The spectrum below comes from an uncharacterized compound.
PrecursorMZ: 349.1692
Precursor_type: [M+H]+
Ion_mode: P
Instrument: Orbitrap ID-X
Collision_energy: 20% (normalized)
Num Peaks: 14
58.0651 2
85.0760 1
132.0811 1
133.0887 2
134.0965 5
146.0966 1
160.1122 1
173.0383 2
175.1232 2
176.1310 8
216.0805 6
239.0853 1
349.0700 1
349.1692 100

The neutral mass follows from [M+H]+ as 349.1692 - 1.0073 = 348.1619 Da.
Mass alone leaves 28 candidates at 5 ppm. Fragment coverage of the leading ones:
C17H24N4O2S -0.2 ppm, 100%
C15H18F2N8 -0.9 ppm, 100%
C25H20N2 -2.1 ppm, 100%
No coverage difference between C17H24N4O2S and C25H20N2 was observed; formula = C17H24N4O2S (-0.2 ppm, RDBE 8).
Interpreting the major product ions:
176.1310 C11H16N2+, loss of C6H9N2O2S
134.0965 C9H12N+, loss of C8H13N3O2S
Our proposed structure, CC(C)n1cc(S(=O)(=O)N2CCN(C)CC2c2ccccc2)cn1, matches the formula C17H24N4O2S.
FYI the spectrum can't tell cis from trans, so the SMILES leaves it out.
